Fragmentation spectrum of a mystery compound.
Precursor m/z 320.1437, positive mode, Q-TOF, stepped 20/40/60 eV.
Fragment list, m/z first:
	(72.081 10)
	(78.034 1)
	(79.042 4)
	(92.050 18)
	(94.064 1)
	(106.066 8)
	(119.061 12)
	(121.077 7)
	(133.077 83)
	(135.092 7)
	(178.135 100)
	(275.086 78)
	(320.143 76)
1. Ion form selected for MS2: [M+H]+
2. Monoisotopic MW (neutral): 319.1354
3. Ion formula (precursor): C16H22N3O2S+
4. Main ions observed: 275.086 C14H15N2O2S+; 178.135 C10H16N3+; 133.077 C8H9N2+; 121.077 C7H9N2+; 119.061 C7H7N2+; 106.066 C7H8N+; 92.050 C6H6N+; 72.081 C4H10N+
5. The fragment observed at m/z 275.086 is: C14H15N2O2S+
6. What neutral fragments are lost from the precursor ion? C2H7N (dimethylamine or ethylamine) to 275.086
7. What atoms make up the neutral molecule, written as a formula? C16H21N3O2S
8. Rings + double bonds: 8
9. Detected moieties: tertiary amine, sulfonamide, benzene ring, pyridine
10. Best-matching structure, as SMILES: CN(C)CCN(Cc1ccccn1)S(=O)(=O)c1ccccc1
11. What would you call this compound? N-[2-(dimethylamino)ethyl]-N-[(pyridin-2-yl)methyl]benzenesulfonamide
